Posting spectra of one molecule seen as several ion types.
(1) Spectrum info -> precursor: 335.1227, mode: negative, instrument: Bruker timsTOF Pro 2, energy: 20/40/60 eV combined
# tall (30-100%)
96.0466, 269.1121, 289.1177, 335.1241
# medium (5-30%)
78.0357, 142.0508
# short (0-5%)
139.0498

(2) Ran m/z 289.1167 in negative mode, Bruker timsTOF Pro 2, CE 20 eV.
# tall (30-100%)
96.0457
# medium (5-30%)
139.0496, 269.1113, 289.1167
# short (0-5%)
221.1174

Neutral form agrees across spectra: 290.1245 from 335.1227 as [M+HCOO]-, 290.1240 from 289.1167 as [M-H]-.
MolecularFormula: C13H17F3N2O2. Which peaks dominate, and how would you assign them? from the [M+HCOO]- precursor, 289.1177 C13H16F3N2O2-; 139.0498 C4H6F3N2-. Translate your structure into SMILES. O=C(NCc1ccco1)NC1CCCC(C(F)(F)F)C1.
